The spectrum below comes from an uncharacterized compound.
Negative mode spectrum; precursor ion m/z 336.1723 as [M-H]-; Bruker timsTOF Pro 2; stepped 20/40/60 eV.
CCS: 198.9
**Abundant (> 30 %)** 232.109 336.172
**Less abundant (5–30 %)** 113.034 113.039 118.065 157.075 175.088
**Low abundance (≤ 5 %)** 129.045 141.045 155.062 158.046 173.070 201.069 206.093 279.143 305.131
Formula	C20H23N3O2
Groups	amide, aniline nitrogen, benzene ring
Smiles	CNC(=O)CNC(=O)c1cccc(NC2CC(c3ccccc3)C2)c1
